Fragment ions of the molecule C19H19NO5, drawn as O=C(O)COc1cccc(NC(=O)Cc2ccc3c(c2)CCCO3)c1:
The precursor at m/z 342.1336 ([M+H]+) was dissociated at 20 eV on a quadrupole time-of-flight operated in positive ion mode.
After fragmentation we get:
122.0606[19][C7H8NO+]  147.0809[74][C10H11O+]  150.0554[8][C8H8NO2+]  168.0660[14][C8H10NO3+]  268.1337[9][C17H18NO2+]  296.1288[39][C18H18NO3+]  342.1342[100][C19H20NO5+]
Collision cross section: 185.1
